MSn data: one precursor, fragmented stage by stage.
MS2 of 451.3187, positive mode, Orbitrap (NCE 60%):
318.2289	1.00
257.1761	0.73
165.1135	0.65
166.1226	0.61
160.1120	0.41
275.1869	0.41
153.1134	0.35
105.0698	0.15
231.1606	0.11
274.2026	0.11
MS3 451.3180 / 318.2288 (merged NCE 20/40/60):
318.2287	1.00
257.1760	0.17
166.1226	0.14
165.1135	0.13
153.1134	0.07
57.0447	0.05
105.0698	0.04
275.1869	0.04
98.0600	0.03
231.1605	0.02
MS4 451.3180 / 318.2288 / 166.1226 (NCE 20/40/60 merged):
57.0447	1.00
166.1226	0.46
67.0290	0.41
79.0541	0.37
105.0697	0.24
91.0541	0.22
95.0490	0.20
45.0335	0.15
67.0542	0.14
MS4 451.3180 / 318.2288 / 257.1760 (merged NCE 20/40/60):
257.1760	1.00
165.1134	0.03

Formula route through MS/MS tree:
C26H39N6O+, minus C9H11N gives C17H28N5O+, minus C7H12N4 gives C10H16NO+
C26H39N6O+, minus C9H11N gives C17H28N5O+, minus C2H7NO gives C15H21N4+
{"adduct": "[M+H]+", "formula": "C26H38N6O", "name": "3-{1-[6-(PROPYLAMINO)PYRIMIDIN-4-YL]PIPERIDIN-4-YL}-N-[2-(1,2,3,4-TETRAHYDROISOQUINOLIN-2-YL)ETHYL]PROPANAMIDE", "smiles": "CCCNc1cc(N2CCC(CCC(=O)NCCN3CCc4ccccc4C3)CC2)ncn1"}
